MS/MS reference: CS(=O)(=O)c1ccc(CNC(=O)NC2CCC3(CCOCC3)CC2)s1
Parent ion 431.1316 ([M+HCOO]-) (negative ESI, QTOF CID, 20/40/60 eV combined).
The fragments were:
{385.126,999[C17H25N2O4S2-] 305.133,609[C16H21N2O2S-] 431.131,378 160.973,238[C5H5O2S2-] 223.145,215[C12H19N2O2-] 152.005,153[C6H4N2OS-] 78.985,56[CH3O2S-]}
CCS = 205.8
